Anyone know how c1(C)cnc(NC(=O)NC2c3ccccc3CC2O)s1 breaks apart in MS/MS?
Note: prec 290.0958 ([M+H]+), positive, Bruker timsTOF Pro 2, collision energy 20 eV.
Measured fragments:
>30% | 115.0327 [C4H7N2S+]; 133.0650 [C9H9O+]; 141.0120 [C5H5N2OS+]; 150.0917 [C9H12NO+]; 158.0384 [C5H8N3OS+]
